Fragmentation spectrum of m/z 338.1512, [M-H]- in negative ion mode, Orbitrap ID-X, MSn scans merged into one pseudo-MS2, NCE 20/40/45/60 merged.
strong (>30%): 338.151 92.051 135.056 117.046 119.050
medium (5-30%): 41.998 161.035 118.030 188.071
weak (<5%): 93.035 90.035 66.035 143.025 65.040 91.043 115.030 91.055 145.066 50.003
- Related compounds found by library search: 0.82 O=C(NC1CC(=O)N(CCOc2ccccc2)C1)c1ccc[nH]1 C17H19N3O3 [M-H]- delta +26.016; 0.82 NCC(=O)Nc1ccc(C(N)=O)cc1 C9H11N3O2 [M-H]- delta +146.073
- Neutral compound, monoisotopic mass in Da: 339.1583
- What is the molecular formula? C19H21N3O3
- Peak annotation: 135.056 C7H7N2O-; 119.050 C8H7O-; 117.046 C7H5N2-; 92.051 C6H6N-; 41.998 CNO-
- What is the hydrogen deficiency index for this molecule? 11
- Top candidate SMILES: COc1ccc(C2CCN(C(=O)Nc3ccc(C(N)=O)cc3)C2)cc1
